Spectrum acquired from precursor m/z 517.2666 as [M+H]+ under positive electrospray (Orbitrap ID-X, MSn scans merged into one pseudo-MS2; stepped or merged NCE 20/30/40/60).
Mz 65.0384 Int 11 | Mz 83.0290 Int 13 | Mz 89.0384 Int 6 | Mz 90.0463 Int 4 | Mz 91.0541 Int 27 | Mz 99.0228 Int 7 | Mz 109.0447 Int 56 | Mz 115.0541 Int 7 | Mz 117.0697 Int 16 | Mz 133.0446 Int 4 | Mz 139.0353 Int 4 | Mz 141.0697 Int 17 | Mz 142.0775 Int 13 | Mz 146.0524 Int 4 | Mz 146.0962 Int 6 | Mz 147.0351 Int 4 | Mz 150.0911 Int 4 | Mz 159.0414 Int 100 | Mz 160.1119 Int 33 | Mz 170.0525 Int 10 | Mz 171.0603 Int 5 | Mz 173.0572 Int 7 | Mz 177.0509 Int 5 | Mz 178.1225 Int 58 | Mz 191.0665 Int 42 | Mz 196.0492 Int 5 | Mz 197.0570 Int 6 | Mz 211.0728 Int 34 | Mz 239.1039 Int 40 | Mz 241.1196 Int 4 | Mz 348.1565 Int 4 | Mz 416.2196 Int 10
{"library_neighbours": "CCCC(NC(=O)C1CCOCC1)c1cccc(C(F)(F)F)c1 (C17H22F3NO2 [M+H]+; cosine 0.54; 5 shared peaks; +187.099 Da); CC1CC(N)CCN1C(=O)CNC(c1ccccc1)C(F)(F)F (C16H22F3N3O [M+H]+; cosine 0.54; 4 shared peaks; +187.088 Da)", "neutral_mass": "516.2600", "formula": "C29H35F3N2O3", "fragments": "239.1039 C14H14F3+, 211.0728 C12H10F3+, 191.0665 C12H9F2+, 178.1225 C11H16NO+, 160.1119 C11H14N+, 159.0414 C8H6F3+, 141.0697 C11H9+, 91.0541 C7H7+", "groups": "carboxylic acid; tertiary amine; benzene ring; trifluoromethyl", "smiles": "CCc1cc(C(C)=NOCc2ccc(C3CCCCC3)c(C(F)(F)F)c2)ccc1CN1CC(C(=O)O)C1", "name": "Siponimod"}
